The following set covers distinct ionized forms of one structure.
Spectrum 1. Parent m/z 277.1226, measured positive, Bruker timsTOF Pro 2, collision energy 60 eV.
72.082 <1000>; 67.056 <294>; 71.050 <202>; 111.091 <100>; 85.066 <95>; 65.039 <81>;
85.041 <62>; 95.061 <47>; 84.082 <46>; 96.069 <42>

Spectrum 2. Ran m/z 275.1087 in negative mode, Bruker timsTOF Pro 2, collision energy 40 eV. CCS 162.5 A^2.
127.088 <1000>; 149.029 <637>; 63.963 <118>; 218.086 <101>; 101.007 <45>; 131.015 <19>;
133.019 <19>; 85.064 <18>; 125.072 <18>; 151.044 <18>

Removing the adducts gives 276.1153 from 277.1226 as [M+H]+; 276.1160 from 275.1087 as [M-H]-.
Formula	C11H20N2O4S
Fragments	from the [M+H]+ precursor, 111.091 C6H11N2+; 85.066 C5H9O+; 72.082 C4H10N+; 71.050 C4H7O+; 67.056 C5H7+
Smiles	CC1(C)CNC(=O)C1NS(=O)(=O)CC1CCCO1
Name	N-(4,4-dimethyl-2-oxopyrrolidin-3-yl)-1-(oxolan-2-yl)methanesulfonamide
